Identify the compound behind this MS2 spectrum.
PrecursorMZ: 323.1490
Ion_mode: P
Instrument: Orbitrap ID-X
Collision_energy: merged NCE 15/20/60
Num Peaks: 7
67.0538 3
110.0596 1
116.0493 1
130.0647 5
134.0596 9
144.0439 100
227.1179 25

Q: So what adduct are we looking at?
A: [M+H]+
Q: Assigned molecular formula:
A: C18H18N4O2
Q: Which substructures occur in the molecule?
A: amide; benzene ring; indole; piperidine
Q: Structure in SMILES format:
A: O=C(c1ccc2[nH]ccc2c1)N1CCC(Oc2cccnn2)CC1
